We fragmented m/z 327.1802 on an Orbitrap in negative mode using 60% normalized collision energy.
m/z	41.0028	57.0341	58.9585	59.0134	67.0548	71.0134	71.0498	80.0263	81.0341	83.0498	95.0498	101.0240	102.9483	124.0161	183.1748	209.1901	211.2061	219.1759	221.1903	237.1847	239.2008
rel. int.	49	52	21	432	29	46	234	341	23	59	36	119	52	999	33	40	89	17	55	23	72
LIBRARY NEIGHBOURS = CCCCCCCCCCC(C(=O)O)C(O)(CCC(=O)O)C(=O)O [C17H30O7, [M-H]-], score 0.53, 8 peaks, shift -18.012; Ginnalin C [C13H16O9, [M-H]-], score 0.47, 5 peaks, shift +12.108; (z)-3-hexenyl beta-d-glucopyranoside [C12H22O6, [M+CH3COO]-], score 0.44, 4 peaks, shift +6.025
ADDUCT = [M-H]-
CANDIDATE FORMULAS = C11H29N4O5P (-0.2 ppm), C11H29FN6S2 (-1.3 ppm), C17H28O6 (-3.4 ppm), C13H24N6O4 (+4.8 ppm), C13H25ClN8 (-4.9 ppm); 16 CHNOPSFCl formulas within 5 ppm
FORMULA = C17H28O6
PRECURSOR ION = C17H27O6-
SMILES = CCCCCCCCCCC(C(=O)O)C1(C(=O)O)CCC(=O)O1
NAME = Spiculisporic acid
